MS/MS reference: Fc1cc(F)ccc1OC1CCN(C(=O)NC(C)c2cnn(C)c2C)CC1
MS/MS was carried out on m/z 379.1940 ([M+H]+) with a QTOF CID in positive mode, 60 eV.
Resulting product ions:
70.029 9 | 80.050 5 | 81.058 2 | 82.066 7 | 95.061 3 | 96.081 2 | 97.076 66 | 107.062 2 | 108.069 3 | 113.020 4 | 115.036 3 | 123.092 100 | 127.036 4 | 129.015 2 | 143.031 5 | 166.098 14
CCS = 193.1
